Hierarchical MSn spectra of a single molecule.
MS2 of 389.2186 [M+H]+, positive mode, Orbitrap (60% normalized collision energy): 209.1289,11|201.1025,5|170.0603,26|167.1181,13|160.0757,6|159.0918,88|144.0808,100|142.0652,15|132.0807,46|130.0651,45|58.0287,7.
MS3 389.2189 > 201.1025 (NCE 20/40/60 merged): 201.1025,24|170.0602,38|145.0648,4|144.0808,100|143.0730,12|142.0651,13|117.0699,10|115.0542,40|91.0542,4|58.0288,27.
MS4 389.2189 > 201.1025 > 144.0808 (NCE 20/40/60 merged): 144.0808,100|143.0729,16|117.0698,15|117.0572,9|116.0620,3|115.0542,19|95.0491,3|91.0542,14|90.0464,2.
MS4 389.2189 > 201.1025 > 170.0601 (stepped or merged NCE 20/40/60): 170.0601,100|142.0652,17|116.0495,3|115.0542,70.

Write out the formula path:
C20H29N4O4+ -(C8H16N2O3)-> C12H13N2O+ -(C2H3NO)-> C10H10N+
C20H29N4O4+ -(C8H16N2O3)-> C12H13N2O+ -(CH5N)-> C11H8NO+
- What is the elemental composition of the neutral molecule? C20H28N4O4
- SMILES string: CNC(=O)C(Cc1c[nH]c2ccccc12)NC(=O)C(CC(=O)NO)CC(C)C
- What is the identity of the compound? Ilomastat
